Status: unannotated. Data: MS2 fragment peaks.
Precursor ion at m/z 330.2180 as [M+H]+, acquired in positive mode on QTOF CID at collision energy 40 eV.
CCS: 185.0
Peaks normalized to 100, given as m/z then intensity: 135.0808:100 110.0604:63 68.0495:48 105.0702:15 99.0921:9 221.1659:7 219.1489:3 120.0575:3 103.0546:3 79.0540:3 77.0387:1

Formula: C19H27N3O2
Smiles: COc1ccc(CCN2CCN(Cc3c(C)noc3C)CC2)cc1
